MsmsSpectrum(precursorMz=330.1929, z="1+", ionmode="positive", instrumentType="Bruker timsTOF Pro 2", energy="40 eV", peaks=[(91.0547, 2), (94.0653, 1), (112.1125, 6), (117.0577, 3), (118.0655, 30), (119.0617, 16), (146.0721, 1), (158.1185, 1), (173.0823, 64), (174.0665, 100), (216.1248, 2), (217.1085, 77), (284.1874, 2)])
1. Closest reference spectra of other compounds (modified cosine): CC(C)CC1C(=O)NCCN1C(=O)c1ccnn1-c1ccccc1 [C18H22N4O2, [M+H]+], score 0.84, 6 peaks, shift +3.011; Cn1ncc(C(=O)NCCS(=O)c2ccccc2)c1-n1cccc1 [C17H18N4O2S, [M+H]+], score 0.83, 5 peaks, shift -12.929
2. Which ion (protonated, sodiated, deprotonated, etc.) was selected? [M+H]+
3. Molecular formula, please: C17H23N5O2
4. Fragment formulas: 217.1085 C11H13N4O+, 174.0665 C9H8N3O+, 173.0823 C9H9N4+, 119.0617 C7H7N2+, 112.1125 C7H14N+
5. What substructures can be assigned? amide, lactam, piperazine, pyrazole
6. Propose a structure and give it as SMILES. CC(C)CC1C(=O)NCCN1C(=O)c1cc(-c2ccn(C)c2)[nH]n1
